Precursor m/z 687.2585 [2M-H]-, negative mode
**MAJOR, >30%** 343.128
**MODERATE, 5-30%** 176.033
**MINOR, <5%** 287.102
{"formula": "C16H19F3N2O3", "rdbe": "7", "smiles": "c1(C(F)(F)F)ccc(O)c(NC(=O)C2CCCN(C(=O)CC)C2)c1", "name": "N-[2-hydroxy-5-(trifluoromethyl)phenyl]-1-propanoylpiperidine-3-carboxamide", "instrument": "Bruker timsTOF Pro 2", "collision_energy": "40 eV", "ccs": "249.9"}
